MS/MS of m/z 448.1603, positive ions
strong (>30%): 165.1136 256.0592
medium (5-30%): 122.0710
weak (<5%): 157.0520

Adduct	[M+H]+
Candidate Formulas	C24H22FN5OS (+0.3 ppm), C16H32ClFN3O4PS (+1.5 ppm), C15H31ClN3O8P (-1.6 ppm), C16H26N5O8P (+2.5 ppm), C25H23FN3O2P (+4.1 ppm); 108 CHNOPSFCl formulas within 5 ppm
Formula	C24H22FN5OS
Name	2-{2-[(3-FLUOROPHENYL)SULFANYL]-1H-INDOL-3-YL}-1-[4-(PYRIMIDIN-2-YL)PIPERAZIN-1-YL]ETHAN-1-ONE
Smiles	O=C(Cc1c(Sc2cccc(F)c2)[nH]c2ccccc12)N1CCN(c2ncccn2)CC1
Instrument	Orbitrap ID-X
Collision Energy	NCE 30
